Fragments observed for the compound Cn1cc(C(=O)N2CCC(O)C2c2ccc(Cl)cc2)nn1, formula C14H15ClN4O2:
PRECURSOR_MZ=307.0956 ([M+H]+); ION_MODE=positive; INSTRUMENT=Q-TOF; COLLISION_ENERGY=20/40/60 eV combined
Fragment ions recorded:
|Ion m/z|intensity|
|:-:|:-:|
|82.030|0.26|
|84.045|0.11|
|99.056|0.10|
|110.035|0.30|
|125.016|1.00|
|127.060|0.34|
|130.066|0.14|
|138.996|0.14|
|139.062|0.23|
|163.032|0.11|
|181.042|0.13|
|194.037|0.12|
